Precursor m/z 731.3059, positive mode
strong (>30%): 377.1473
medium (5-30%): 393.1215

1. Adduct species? [2M+Na]+
2. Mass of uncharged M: 354.1580
3. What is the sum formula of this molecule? C20H22N2O4
4. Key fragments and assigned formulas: 377.1473 C20H22N2NaO4+
5. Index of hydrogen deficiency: 11
6. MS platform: Bruker timsTOF Pro 2
7. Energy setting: 20 eV
8. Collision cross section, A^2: 273.9
